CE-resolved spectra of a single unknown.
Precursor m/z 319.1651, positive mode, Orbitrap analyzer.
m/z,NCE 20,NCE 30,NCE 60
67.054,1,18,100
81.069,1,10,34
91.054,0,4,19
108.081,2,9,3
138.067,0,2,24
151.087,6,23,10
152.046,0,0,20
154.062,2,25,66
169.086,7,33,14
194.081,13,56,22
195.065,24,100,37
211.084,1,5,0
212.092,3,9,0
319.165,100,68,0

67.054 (C5H7+) becomes the base peak at high energy, while 319.165 (C17H23N2O4+) holds that role at low energy.
adduct: [M+H]+
formula: C17H22N2O4
smiles: c1c(C(=O)NN=C2CC3CCC2C3)cc(OC)c(OC)c1OC
name: N'-[(2E)-bicyclo[2.2.1]hept-2-ylidene]-3,4,5-trimethoxybenzohydrazide
